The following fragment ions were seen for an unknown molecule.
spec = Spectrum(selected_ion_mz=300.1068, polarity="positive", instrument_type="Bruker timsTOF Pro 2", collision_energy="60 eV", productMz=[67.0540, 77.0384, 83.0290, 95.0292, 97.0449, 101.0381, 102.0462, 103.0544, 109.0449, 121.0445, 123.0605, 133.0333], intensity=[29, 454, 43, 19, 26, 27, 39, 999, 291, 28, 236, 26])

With [M+H]+ as the ion type, we get M = 300.1068 - 1.0073 = 299.0995.
We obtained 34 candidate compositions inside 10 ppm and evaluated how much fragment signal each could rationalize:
C12H12F3N5O +0.4 ppm, 100%
C14H18FNO3S +1.3 ppm, 100%
C14H16ClF2N3 -1.9 ppm, 100%
C15H11F2N5 +4.3 ppm, 100%
Fragment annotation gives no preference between C14H18FNO3S and C15H11F2N5; C14H18FNO3S is the formula (+1.3 ppm, RDBE 6).
How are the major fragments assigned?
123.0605 C8H8F+, loss of C6H11NO3S
109.0449 C7H6F+, loss of C7H13NO3S; fluorobenzyl
103.0544 C8H7+, loss of C6H12FNO3S
102.0462 C8H6+, loss of C6H13FNO3S
77.0384 C6H5+, loss of C8H14FNO3S; phenyl
Our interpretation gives N-(1,1-dioxo-1lambda6-thian-3-yl)-3-(3-fluorophenyl)propanamide (C14H18FNO3S): C1(NC(=O)CCc2cccc(F)c2)CCCS(=O)(=O)C1
